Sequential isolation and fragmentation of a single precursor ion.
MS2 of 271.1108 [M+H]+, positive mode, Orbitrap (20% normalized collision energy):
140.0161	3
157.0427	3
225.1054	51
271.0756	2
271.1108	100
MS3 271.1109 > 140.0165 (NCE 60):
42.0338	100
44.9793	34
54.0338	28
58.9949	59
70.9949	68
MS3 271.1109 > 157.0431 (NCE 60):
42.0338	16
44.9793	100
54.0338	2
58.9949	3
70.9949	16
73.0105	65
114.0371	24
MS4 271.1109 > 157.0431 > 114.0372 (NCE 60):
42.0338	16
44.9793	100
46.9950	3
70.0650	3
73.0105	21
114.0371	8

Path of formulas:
C12H19N2O3S+ -(C6H13NO2)-> C6H6NOS+
C12H19N2O3S+ -(C6H10O2)-> C6H9N2OS+ -(CHNO)-> C5H8NS+
- Formula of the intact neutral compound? C12H18N2O3S
- Candidate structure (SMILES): Cc1nc(C)c(C(=O)NC(C)(C(=O)O)C(C)C)s1
